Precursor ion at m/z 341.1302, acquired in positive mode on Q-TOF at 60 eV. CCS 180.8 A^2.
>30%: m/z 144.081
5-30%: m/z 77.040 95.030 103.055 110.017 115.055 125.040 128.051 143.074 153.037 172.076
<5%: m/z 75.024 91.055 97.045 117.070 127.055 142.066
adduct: [M+H]+
formula: C19H17FN2O3
smiles: COc1cc(C(=O)NCc2cc3ccccc3n(C)c2=O)ccc1F
name: 4-fluoro-3-methoxy-N-[(1-methyl-2-oxo-1,2-dihydroquinolin-3-yl)methyl]benzamide
